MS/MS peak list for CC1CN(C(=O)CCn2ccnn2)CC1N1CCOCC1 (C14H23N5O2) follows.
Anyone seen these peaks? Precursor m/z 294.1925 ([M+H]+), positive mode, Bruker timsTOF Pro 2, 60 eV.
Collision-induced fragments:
[100.076, 100] C5H10NO+
[112.076, 82] C6H10NO+
[155.082, 70] C7H11N2O2+
[84.081, 34] C5H10N+
[82.065, 18] C5H8N+
[83.061, 17]
[69.045, 16]
[94.066, 15] C6H8N+
[70.065, 14] C4H8N+
[111.055, 14]
[98.060, 12] C5H8NO+
[80.049, 12] C5H6N+
Ion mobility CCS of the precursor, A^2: 159.9
